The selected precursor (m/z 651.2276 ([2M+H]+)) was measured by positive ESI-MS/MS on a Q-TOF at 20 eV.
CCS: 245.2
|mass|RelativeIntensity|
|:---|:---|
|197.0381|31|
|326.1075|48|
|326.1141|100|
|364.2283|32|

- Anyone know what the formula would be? C14H19N3O4S
- For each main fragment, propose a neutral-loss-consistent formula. 197.0381 C8H9N2O2S+
- Proposed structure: Cc1ncsc1C(=O)N(C)CC(=O)N1CCCC(C(=O)O)C1
